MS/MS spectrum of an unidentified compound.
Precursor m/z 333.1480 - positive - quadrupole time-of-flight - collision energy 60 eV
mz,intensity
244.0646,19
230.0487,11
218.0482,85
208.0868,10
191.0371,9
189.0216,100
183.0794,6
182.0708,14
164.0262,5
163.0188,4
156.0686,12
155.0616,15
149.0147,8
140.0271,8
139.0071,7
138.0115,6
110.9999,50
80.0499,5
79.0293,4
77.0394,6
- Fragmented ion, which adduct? [M+H]+
- Molecular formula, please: C17H21ClN4O
- Identify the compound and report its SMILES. OCCNC1CCN(c2ccc(-c3ccccc3Cl)nn2)CC1
